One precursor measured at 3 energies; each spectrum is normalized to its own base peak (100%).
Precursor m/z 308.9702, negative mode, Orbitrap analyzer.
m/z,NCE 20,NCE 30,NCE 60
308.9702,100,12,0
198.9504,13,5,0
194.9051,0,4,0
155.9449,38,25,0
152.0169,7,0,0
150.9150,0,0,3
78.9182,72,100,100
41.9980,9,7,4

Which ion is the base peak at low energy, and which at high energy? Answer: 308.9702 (C12H10BrN2OS-) and 78.9182 (Br-), respectively.
Adduct	[M-H]-
Fragments	198.9504 C6H4BrN2O-; 155.9449 C5H3BrN-; 78.9182 Br-
Formula	C12H11BrN2OS
Smiles	O=C(NCCc1cccs1)c1cncc(Br)c1
